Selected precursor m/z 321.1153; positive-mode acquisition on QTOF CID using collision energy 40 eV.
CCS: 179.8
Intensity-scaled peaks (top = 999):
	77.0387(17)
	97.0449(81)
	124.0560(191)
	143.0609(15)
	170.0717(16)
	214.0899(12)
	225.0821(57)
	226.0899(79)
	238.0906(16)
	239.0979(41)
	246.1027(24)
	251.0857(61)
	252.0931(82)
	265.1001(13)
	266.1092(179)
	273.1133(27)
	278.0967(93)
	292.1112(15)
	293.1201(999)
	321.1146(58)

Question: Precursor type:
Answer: [M+H]+
Question: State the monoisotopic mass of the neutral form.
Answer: 320.1073
Question: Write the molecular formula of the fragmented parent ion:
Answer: C18H14FN4O+
Question: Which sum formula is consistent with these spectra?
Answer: C18H13FN4O
Question: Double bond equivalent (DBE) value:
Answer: 14
Question: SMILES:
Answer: Cc1cc(F)c2[nH]c(-c3ccc(Oc4cnccn4)cc3)nc2c1
